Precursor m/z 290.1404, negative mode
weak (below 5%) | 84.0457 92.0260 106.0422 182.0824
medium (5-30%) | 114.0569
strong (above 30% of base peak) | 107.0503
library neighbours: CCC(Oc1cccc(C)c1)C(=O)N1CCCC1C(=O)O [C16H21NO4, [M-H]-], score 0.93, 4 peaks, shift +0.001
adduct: [M-H]-
candidate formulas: C16H21NO4 (+2.1 ppm), C11H22ClN5O2 (+5.1 ppm), C11H21F4NO3 (+6.6 ppm), C6H20ClF2N9 (-7.4 ppm), C9H18FN7O3 (+7.4 ppm); 17 CHNOPSFCl formulas within 10 ppm
formula: C16H21NO4
smiles: Cc1cccc(OCCCC(=O)N2CCC(C(=O)O)C2)c1
instrument: Bruker timsTOF Pro 2
collision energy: 40 eV
ccs: 171.1
